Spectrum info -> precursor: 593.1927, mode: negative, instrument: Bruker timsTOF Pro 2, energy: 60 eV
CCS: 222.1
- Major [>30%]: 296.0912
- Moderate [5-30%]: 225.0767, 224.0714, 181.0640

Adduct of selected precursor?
[2M-H]-
Mass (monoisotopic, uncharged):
297.1001
Anyone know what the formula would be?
C17H15NO4
Assign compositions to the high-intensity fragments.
296.0912 C17H14NO4-; 224.0714 C14H10NO2-; 181.0640 C13H9O-
Proposed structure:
Cc1c(C(=O)NCCC(=O)O)oc2c1ccc1ccccc12
Which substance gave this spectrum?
3-({3-methylnaphtho[1,2-b]furan-2-yl}formamido)propanoic acid
